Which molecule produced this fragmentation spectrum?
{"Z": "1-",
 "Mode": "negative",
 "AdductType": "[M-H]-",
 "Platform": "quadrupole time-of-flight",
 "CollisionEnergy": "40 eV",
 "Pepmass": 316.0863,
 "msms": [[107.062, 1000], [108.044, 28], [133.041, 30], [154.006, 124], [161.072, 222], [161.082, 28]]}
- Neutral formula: C16H16ClN3O2
- Translate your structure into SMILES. Cc1ccc(NC(=O)CCNC(=O)c2ccc(Cl)cc2)nc1
